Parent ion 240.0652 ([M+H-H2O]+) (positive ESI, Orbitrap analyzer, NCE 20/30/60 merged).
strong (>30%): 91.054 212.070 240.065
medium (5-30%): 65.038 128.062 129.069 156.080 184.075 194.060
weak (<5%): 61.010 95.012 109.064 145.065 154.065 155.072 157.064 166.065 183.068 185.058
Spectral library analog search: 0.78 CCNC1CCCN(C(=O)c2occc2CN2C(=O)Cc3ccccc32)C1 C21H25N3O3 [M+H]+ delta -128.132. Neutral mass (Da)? 257.0688. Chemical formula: C14H11NO4. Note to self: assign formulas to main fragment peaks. 212.070 C13H10NO2+; 194.060 C13H8NO+; 184.075 C12H10NO+; 156.080 C11H10N+; 154.065 C11H8N+; 95.012 C5H3O2+; 91.054 C7H7+; 65.038 C5H5+. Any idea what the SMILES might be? C1(=O)Cc2ccccc2N1Cc1ccoc1C(=O)O.
